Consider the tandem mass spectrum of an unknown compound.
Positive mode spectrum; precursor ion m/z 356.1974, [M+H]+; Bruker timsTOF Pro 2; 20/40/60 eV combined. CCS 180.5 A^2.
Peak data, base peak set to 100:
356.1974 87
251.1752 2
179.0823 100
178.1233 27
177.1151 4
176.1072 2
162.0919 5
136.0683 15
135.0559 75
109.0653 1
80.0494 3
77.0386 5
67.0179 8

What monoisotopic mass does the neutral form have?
355.1896
Any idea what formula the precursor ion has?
C20H26N3O3+
MS2 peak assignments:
179.0823 C9H11N2O2+, 178.1233 C11H16NO+, 135.0559 C7H7N2O+
Deduce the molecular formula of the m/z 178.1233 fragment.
C11H16NO+
Assign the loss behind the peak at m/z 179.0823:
C11H15NO
Which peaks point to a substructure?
77.0386 = phenyl
Provide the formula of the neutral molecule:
C20H25N3O3
Total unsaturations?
10
Contained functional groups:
amide; methoxy; benzene ring; pyrazole
Can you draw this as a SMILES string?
COc1ccc2c(c1)CCCCN2C(=O)c1n[nH]c2c1CC(C)OC2C
